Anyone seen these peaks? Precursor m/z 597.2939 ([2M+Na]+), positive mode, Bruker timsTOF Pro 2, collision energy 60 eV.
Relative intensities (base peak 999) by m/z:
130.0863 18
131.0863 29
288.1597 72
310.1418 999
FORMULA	C17H21NO3
SMILES	CC1(C(=O)O)CCN(C(=O)C2CCCc3ccccc32)C1
